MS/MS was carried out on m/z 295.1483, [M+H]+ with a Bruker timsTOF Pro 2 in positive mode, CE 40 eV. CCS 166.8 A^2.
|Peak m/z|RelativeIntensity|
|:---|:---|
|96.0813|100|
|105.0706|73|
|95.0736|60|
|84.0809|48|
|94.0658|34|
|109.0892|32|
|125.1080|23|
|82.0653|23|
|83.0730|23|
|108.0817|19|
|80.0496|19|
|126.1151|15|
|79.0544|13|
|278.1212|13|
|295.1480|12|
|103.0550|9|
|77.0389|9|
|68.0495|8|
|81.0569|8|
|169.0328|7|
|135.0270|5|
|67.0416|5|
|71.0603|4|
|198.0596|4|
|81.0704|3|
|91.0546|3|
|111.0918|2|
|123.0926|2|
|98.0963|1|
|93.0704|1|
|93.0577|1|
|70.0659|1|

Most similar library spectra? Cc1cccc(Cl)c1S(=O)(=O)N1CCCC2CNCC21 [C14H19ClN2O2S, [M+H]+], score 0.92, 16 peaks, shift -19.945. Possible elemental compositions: C12H23FN2O3S (-1.1 ppm), C15H22N2O2S (+2.8 ppm), C12H21ClF2N4 (-4.3 ppm), C12H20F2N2O4 (+6.5 ppm), C12H26N2O2S2 (-8.7 ppm); 24 CHNOPSFCl formulas within 10 ppm. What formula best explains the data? C15H22N2O2S. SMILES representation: N1(S(=O)(=O)c2ccccc2CC)CCCC2CNCC21.
